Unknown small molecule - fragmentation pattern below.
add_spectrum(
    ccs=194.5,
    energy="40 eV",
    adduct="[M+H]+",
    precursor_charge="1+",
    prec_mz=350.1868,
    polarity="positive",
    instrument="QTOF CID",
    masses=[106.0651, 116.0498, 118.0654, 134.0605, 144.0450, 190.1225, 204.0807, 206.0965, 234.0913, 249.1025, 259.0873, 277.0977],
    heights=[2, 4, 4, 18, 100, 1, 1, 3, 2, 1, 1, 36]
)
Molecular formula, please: C21H23N3O2. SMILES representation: c1cc(C(=O)NCc2cccc(C(=O)NC(C)(C)C)c2)cc2cc[nH]c12.
